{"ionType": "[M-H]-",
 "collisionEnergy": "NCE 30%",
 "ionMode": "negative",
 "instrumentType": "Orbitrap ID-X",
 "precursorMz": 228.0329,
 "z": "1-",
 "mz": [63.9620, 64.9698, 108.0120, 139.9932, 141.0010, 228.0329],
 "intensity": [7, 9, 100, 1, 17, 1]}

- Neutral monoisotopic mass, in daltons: 229.0409
- Annotated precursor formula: C9H10NO4S-
- Peak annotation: 141.0010 C6H5O2S-; 108.0120 C2H6NO2S-; 64.9698 HO2S-; 63.9620 O2S-
- Suggest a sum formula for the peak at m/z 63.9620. O2S-
- Seeing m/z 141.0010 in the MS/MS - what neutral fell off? C3H5NO2
- Based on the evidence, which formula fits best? C9H11NO4S
- Double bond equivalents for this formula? 5
- Which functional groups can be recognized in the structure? carboxylic acid; sulfonamide; benzene ring
- Connectivity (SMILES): CN(C)S(=O)(=O)c1cccc(C(=O)O)c1
